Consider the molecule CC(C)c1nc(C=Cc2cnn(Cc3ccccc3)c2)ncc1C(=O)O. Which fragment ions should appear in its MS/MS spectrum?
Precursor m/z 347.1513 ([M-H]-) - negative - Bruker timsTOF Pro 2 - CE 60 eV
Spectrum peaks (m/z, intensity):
above 30% of base peak | 183.068 [C10H7N4-]
5-30% | 118.042, 156.069 [C10H8N2-]
below 5% | 142.038, 211.100 [C12H11N4-]
Ion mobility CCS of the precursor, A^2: 218.8
